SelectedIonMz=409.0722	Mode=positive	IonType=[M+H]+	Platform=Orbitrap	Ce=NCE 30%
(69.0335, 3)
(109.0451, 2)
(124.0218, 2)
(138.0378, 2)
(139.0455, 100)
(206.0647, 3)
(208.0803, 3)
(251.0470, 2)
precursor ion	C18H21N2O3S3+
formula	C18H20N2O3S3
rdbe	10
groups	amide; aniline nitrogen; sulfonamide; thioether; benzene ring; thiophene
name	5-CYCLOPROPANECARBONYL-N-[2-(METHYLSULFANYL)PHENYL]-4H,5H,6H,7H-THIENO[3,2-C]PYRIDINE-2-SULFONAMIDE
smiles	CSc1ccccc1NS(=O)(=O)c1cc2c(s1)CCN(C(=O)C1CC1)C2
